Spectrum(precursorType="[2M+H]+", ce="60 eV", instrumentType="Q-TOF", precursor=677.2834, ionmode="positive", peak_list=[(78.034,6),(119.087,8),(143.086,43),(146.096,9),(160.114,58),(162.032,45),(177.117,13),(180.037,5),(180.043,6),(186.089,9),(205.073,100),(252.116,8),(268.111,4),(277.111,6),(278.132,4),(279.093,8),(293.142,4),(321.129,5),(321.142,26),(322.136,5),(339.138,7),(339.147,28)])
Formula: C18H18N4O3
Smiles: CC1(c2ccccc2)CN(C(=O)c2cccn3c(=O)[nH]nc23)CCO1
